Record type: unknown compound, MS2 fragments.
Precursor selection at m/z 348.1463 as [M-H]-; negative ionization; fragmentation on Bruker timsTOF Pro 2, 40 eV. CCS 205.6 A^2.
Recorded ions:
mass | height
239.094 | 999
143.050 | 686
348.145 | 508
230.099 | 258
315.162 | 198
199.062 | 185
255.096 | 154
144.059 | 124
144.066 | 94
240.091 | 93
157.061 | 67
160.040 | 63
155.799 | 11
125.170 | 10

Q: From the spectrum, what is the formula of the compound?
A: C19H19N5O2
Q: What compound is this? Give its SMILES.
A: c1cc(-c2ncn[nH]2)ccc1C(=O)N1CCC(OCc2ccncc2)C1
